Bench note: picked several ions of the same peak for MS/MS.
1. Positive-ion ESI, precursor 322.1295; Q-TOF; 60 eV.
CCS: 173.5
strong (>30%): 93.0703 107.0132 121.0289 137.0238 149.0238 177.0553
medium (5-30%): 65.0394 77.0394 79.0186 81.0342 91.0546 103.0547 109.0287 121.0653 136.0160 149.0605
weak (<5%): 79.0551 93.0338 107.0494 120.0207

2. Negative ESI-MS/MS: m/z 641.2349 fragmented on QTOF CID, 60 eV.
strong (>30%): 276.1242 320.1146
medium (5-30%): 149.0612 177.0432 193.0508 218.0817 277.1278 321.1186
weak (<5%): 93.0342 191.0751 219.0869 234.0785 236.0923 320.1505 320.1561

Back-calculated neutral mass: 321.1222 from 322.1295 as [M+H]+; 321.1211 from 641.2349 as [2M-H]-.
FORMULA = C16H19NO6
FRAGMENTS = from the [M+H]+ precursor, 177.0553 C10H9O3+, 149.0238 C8H5O3+, 137.0238 C7H5O3+, 121.0289 C7H5O2+, 107.0132 C6H3O2+
SMILES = O=C(O)CC1COCCN1C(=O)c1ccc2c(c1)OCCCO2
